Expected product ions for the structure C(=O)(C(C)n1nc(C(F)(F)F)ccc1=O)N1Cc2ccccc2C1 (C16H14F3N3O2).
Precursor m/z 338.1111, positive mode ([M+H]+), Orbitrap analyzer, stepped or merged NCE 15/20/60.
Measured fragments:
120.0806, int 100 / 191.0428, int 97 / 219.0376, int 65 / 165.0272, int 37 / 338.1114, int 6
93.0699, int 5 / 150.0163, int 2
